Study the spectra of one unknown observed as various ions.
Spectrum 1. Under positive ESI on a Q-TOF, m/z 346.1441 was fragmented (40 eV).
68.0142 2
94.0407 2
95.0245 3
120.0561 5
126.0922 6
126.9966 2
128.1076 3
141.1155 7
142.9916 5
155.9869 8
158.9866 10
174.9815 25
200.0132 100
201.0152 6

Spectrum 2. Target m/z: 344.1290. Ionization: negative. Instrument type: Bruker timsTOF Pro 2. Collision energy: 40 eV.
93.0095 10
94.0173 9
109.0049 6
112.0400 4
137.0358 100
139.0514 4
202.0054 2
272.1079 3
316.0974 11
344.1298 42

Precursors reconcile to 345.1368 from 346.1441 as [M+H]+; 345.1363 from 344.1290 as [M-H]-.
1. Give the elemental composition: C14H23N3O5S
2. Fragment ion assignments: from the [M+H]+ precursor, 174.9815 C4H3N2O4S+; 158.9866 C4H3N2O3S+; 155.9869 C4H2N3O2S+; 141.1155 C8H15NO+; 126.0922 C7H12NO+
3. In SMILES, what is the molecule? CCOC(=O)c1cn[nH]c1S(=O)(=O)N1CCOC(C(C)(C)C)C1
